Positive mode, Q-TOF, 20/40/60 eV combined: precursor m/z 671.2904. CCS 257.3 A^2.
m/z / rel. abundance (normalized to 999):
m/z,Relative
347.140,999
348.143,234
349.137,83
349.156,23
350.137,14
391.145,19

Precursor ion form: [2M+Na]+. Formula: C16H24N2O3S.
